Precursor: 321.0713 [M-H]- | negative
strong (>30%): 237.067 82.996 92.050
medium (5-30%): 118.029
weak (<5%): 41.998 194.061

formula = C18H14N2O2S
fragments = 237.067 C14H9N2O2-; 92.050 C6H6N-; 82.996 C4H3S-
smiles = s1cccc1C(=O)Nc1ccc(C(=O)Nc2ccccc2)cc1
name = N-[4-(phenylcarbamoyl)phenyl]thiophene-2-carboxamide
instrument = Orbitrap ID-X
collision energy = NCE 45%
